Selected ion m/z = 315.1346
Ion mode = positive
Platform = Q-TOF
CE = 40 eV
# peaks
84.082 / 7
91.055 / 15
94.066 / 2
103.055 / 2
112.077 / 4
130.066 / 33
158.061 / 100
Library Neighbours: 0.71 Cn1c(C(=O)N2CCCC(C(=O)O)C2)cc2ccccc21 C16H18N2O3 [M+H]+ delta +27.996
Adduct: [M+H]+
Neutral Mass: 314.1267
Candidate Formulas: C17H18N2O4 (+2.1 ppm), C11H19N6O3P (+5.4 ppm), C9H23ClN6O2S (-5.9 ppm), C14H22N2O4S (-8.6 ppm), C11H23ClN2O6 (+9.1 ppm); 48 CHNOPSFCl formulas within 10 ppm
Formula: C17H18N2O4
Fragments: 158.061 C10H8NO+; 130.066 C9H8N+; 91.055 C7H7+
Smiles: Cc1ccc(-c2cc(C(=O)N3CCCC(C(=O)O)C3)on2)cc1
